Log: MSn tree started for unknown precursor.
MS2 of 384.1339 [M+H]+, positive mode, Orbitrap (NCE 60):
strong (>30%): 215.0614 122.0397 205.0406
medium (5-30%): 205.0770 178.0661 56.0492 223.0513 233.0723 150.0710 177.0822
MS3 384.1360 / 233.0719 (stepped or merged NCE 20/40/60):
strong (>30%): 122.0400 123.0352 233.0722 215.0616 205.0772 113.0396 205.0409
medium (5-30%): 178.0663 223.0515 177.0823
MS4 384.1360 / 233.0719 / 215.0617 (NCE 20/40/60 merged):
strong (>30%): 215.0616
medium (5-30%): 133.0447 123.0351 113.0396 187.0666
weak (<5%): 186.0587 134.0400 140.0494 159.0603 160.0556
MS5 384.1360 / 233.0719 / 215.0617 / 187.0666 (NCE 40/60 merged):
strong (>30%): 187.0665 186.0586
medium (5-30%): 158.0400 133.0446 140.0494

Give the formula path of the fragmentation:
C20H19FN3O4+, minus C8H9NO2 gives C12H10FN2O2+, minus H2O gives C12H8FN2O+, minus CO gives C11H8FN2+
1. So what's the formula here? C20H18FN3O4
2. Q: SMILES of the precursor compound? CCOc1cn(-c2ccc(F)cc2)nc1C(=O)Nc1ccc2c(c1)OCCO2
